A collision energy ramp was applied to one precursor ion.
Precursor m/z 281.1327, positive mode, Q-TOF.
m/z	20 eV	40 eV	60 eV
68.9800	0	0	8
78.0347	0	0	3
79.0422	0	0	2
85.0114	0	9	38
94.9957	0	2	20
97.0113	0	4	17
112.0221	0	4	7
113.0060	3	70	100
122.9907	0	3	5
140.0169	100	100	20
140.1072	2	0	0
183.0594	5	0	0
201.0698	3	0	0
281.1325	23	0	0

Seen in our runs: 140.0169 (C6H6NOS+) tops the low-energy scan, 113.0060 (C5H5OS+) tops the high-energy scan.
Adduct	[M+H]+
Fragments	140.0169 C6H6NOS+, 113.0060 C5H5OS+, 97.0113 C5H5S+, 94.9957 C5H3S+, 85.0114 C4H5S+
Formula	C14H20N2O2S
Smiles	NC(=O)c1csc(CN2CCOCC23CCCC3)c1
